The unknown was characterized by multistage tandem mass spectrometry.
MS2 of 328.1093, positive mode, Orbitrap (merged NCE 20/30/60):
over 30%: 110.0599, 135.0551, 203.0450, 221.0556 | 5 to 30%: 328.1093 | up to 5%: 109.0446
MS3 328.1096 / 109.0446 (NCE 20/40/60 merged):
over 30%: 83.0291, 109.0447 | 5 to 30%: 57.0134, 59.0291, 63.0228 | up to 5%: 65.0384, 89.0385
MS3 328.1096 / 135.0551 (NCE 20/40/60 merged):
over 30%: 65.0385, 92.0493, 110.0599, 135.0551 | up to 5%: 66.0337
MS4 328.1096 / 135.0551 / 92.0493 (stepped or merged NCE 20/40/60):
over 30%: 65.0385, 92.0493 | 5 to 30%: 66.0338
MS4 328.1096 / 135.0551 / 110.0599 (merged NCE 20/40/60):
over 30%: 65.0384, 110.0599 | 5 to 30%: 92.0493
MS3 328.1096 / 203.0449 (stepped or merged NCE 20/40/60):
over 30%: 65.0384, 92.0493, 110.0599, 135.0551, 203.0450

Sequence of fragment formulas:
C17H15FN3O3+, minus C10H9N3O3 gives C7H6F+
C17H15FN3O3+, minus C10H8FNO2 gives C7H7N2O+, minus CHNO gives C6H6N+
C17H15FN3O3+, minus C7H8FN gives C10H7N2O3+
1. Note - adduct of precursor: [M+H]+
2. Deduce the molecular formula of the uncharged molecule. C17H14FN3O3
3. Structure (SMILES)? Cc1cccn2c(=O)c(C(=O)NCc3ccc(F)cc3)c(O)nc12
